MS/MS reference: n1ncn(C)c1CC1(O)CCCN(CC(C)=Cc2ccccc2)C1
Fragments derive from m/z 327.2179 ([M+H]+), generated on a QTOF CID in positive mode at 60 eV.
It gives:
mass, RA
91.055, 1.00
131.086, 0.26
116.062, 0.23
129.070, 0.13
115.055, 0.13
128.062, 0.04
103.055, 0.03
98.072, 0.02
96.081, 0.02
